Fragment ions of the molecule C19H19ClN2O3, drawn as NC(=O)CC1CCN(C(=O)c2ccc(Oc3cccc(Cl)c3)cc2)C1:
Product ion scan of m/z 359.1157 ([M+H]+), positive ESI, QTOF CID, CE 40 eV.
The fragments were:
strong (>30%): 231.021 [C13H8ClO2+]
medium (5-30%): 175.032 [C11H8Cl+] 168.058
weak (<5%): 203.026 [C12H8ClO+]
Ion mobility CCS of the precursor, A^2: 190.2
